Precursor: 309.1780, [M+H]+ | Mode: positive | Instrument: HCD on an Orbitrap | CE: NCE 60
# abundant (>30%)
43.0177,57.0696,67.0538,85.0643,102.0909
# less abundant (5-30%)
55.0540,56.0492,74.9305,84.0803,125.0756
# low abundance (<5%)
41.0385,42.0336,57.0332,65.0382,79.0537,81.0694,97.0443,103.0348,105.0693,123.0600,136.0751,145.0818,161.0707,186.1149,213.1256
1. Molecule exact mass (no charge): 308.1712
2. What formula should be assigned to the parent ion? C14H24F3N2O2+
3. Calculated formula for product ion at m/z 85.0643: C5H9O+
4. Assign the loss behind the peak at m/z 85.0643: C9H15F3N2O
5. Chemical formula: C14H23F3N2O2
6. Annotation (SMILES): O=C(NCC1CCCC(C(F)(F)F)C1)NCC1CCCO1
